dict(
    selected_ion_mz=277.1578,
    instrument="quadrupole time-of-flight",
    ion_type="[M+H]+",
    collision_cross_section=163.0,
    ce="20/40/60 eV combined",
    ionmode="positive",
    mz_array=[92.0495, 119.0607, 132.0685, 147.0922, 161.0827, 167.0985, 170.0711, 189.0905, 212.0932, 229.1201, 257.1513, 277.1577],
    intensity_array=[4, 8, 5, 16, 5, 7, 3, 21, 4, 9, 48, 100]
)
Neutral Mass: 276.1499
Precursor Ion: C13H18FN6+
Fragments: 257.1513 C13H17N6+, 229.1201 C11H13N6+, 189.0905 C8H9N6+
Neutral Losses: FH (hydrogen fluoride) to 257.1513
Formula: C13H17FN6
Rdbe: 8
Groups: aniline nitrogen, piperidine, pyrazole, pyrimidine
Smiles: CC1(F)CCCN(c2cc(-n3cccn3)nc(N)n2)C1
Name: 4-(3-fluoro-3-methylpiperidin-1-yl)-6-(1H-pyrazol-1-yl)pyrimidin-2-amine
